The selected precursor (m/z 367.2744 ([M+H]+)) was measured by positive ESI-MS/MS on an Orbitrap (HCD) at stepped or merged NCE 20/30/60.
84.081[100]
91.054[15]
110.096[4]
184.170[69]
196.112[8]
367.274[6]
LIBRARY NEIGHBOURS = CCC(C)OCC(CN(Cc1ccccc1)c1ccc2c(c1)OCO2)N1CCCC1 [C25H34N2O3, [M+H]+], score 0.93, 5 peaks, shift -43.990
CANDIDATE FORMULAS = C24H34N2O (0.0 ppm), C21H35FN2O2 (-3.1 ppm), C17H31FN8 (+4.2 ppm), C22H39O2P (-4.5 ppm), C14H35FN8S (-5.0 ppm); 10 CHNOPSFCl formulas within 5 ppm
FORMULA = C24H34N2O
DIAGNOSTIC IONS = 91.054 = benzyl/tropylium
RDBE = 9
CLASS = Benzene and substituted derivatives / Phenylmethylamines
SMILES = CC(C)COCC(CN(Cc1ccccc1)c1ccccc1)N1CCCC1
NAME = bepridil
